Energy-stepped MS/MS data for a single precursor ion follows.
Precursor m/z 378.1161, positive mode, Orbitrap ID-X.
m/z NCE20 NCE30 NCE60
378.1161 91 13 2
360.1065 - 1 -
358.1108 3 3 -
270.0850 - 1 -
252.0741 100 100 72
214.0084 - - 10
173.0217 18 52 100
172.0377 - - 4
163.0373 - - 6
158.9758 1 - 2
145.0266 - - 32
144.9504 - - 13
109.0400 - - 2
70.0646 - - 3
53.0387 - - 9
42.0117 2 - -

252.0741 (C12H9F3N3+) is most intense at low collision energy but is overtaken by 173.0217 (C8H4F3O+) at high collision energy.
What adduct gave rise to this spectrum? [M+H]+. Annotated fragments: 252.0741 C12H9F3N3+, 173.0217 C8H4F3O+, 145.0266 C7H4F3+. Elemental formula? C17H14F3N5O2. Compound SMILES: Cc1cc(NC(=O)c2cccc(C(F)(F)F)c2)n(-c2nc(=O)cc(C)[nH]2)n1.
